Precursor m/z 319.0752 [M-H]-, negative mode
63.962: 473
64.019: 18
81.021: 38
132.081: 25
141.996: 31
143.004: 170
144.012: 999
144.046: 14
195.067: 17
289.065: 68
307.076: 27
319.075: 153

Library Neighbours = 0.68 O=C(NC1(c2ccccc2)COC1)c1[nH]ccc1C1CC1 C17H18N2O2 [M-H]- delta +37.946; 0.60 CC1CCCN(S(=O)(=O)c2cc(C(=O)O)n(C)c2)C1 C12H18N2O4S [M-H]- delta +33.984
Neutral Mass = 320.0831
Formula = C15H16N2O4S
Fragments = 289.065 C14H13N2O3S-, 144.012 C5H6NO2S-, 143.004 C5H5NO2S-, 81.021 C4H3NO-, 63.962 O2S-
Rdbe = 9
Smiles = c1cccc2c1CCCN2S(=O)(=O)c1cc(C(=O)O)n(C)c1
Name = 1-methyl-4-(1,2,3,4-tetrahydroquinoline-1-sulfonyl)-1H-pyrrole-2-carboxylic acid
Instrument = Orbitrap ID-X
Collision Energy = NCE 15/20/30/60 merged
